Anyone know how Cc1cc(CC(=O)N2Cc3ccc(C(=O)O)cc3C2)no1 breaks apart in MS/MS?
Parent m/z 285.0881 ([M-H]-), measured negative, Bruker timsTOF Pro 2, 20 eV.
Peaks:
strong (>30%): 183.0565 285.0886
medium (5-30%): 82.0303 116.0501 122.0240 182.0613 184.0656 197.0720 199.0876 241.0982
weak (<5%): 96.0458 170.0614
